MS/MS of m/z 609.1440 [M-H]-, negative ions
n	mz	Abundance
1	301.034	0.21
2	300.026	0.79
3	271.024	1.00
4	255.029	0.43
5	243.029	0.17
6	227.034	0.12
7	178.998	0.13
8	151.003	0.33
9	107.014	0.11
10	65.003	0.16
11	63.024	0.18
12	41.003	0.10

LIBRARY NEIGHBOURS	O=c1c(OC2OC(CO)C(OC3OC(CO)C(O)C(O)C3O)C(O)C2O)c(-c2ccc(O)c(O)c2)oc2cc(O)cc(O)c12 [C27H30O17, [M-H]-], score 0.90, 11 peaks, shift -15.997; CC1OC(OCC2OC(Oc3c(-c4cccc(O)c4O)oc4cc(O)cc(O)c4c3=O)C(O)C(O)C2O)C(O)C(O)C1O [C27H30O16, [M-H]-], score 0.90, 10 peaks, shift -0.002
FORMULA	C27H30O16
FRAGMENTS	300.026 C15H8O7-, 271.024 C14H7O6-, 255.029 C14H7O5-
DIAGNOSTIC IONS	151.003 = flavonoid A-ring RDA ion (1,3A-)
NP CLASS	Shikimates and Phenylpropanoids > Flavonoids
SMILES	CC1OC(OCC2OC(Oc3c(-c4ccc(O)c(O)c4)oc4cc(O)cc(O)c4c3=O)C(O)C(O)C2O)C(O)C(O)C1O
NAME	RUTIN
INSTRUMENT	Orbitrap ID-X, MSn scans merged into one pseudo-MS2
COLLISION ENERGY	NCE 20/40/45/60 merged
